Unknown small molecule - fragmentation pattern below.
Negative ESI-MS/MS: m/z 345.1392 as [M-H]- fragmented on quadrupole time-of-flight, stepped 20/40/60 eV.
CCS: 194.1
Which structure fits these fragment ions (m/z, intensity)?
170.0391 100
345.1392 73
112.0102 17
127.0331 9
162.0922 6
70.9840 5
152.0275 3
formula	C17H22N4O2S
name	N-[(4-butanamidophenyl)methyl]-3-methyl-5-(methylamino)-1,2-thiazole-4-carboxamide
smiles	CCCC(=O)Nc1ccc(CNC(=O)c2c(C)nsc2NC)cc1
